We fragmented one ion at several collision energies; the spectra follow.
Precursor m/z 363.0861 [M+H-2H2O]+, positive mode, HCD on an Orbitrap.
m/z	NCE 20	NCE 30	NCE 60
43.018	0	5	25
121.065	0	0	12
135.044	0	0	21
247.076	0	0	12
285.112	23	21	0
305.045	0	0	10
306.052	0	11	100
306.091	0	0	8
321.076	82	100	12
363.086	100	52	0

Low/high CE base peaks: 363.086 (C21H15O6+) / 306.052 (C18H10O5+).
Formula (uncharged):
C21H18O8
Can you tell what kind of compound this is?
Benzenoids > Naphthacenes
Which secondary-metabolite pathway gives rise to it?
Polyketides / Polycyclic aromatic polyketides
Putative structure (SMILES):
OC1CC(O)(C(C)=O)Cc2c(O)c3c(c(O)c21)C(=O)c1c(OC)cccc1C3=O
Best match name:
Daunomycinone
Taxa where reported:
Streptomyces coeruleorubidus, Streptomyces peucetius
